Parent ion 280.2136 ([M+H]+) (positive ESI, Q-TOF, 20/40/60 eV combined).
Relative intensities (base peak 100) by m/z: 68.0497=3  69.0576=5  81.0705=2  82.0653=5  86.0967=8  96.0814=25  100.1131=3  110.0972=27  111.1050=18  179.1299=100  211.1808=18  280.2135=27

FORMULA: C14H25N5O
SMILES: N1(C(C)C(=O)N(C)C(C)C)CCC(n2ccnn2)CC1
NAME: N-methyl-N-(propan-2-yl)-2-[4-(1H-1,2,3-triazol-1-yl)piperidin-1-yl]propanamide
